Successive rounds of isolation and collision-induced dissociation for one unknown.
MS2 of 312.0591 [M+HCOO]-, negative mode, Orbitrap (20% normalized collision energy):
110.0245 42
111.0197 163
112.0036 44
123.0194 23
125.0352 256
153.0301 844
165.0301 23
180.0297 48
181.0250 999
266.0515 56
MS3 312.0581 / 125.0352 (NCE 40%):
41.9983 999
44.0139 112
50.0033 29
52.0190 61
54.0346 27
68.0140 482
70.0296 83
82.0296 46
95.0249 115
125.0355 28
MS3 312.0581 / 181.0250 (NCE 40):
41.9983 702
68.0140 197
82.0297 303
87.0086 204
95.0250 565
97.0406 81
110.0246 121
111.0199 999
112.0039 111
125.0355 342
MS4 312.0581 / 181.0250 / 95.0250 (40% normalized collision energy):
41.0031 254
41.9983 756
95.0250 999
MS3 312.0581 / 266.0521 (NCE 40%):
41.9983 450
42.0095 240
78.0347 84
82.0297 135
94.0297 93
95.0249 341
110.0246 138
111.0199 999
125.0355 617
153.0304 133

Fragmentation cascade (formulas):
C10H10N5O7-, minus C5H5N3O5 gives C5H5N2O2-
C10H10N5O7-, minus C3H5N3O3 gives C7H5N2O4-, minus C3H2O3 gives C4H3N2O-
C10H10N5O7-, minus CH2O2 gives C9H8N5O5-
FORMULA: C9H9N5O5
SMILES: [N-]=[N+]=NC1(CO)OC2C(Oc3nc(=O)ccn32)C1O
